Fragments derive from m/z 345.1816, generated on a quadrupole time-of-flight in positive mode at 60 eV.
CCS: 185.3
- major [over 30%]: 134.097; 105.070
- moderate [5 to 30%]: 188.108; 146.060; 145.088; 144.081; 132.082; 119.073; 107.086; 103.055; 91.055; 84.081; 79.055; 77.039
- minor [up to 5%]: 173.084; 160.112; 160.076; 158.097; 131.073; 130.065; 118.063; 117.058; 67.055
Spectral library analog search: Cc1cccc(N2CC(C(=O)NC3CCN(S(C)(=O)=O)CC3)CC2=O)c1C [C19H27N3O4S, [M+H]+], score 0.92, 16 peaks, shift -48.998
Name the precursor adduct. [M+H]+
Formulas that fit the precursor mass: C19H24N2O4 (+2.1 ppm), C13H25N6O3P (+5.1 ppm), C19H25ClN4 (-7.1 ppm); 53 CHNOPSFCl formulas within 10 ppm
Which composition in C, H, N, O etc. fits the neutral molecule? C19H24N2O4
Can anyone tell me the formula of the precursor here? C19H25N2O4+
Proposed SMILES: Cc1cccc(N2CC(C(=O)NC3(C(=O)O)CCCC3)CC2=O)c1C
